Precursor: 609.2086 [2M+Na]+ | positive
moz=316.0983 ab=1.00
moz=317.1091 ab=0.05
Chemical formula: C13H13F2N5O. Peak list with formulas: 316.0983 C13H13F2N5NaO+. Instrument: Bruker timsTOF Pro 2. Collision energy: 20/40/60 eV combined. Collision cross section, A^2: 229.8.
